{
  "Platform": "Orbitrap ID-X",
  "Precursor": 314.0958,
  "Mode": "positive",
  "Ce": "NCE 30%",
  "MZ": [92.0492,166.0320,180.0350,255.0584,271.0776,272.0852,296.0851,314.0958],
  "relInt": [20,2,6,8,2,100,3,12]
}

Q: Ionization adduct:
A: [M+H]+
Q: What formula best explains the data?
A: C16H15N3O2S
Q: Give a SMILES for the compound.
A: COc1cccc2sc(N(Cc3cccnc3)C(C)=O)nc12
